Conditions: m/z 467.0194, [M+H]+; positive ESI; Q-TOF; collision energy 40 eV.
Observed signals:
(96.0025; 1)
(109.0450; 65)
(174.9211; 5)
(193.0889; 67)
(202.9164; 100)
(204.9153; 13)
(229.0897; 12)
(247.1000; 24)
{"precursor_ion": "C18H17BrFN4O3S+", "formula": "C18H16BrFN4O3S", "rdbe": "12", "groups": "amide, benzene ring, aryl fluoride, aryl bromide", "smiles": "O=C(CCS(=O)(=O)c1ccc(Br)cc1)Nc1ncn(Cc2cccc(F)c2)n1"}
